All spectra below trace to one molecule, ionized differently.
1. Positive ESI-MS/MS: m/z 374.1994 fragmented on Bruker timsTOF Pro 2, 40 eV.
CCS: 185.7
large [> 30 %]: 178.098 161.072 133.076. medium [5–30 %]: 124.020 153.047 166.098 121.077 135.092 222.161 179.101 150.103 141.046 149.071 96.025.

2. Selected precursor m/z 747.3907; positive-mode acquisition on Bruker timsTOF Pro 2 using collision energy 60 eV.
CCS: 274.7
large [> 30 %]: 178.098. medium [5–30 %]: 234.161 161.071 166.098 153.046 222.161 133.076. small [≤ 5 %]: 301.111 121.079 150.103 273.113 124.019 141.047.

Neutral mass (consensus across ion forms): 373.1921 from 374.1994 as [M+H]+; 373.1917 from 747.3907 as [2M+H]+
{"formula": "C19H24FN5O2", "fragments": "from the [M+H]+ precursor, 178.098 C9H12N3O+; 166.098 C8H12N3O+; 153.047 C7H6FN2O+; 133.076 C8H9N2+; 124.020 C6H3FNO+", "smiles": "Cn1cc(C2C(CNC(=O)c3ncccc3F)CC(=O)N2C(C)(C)C)cn1"}
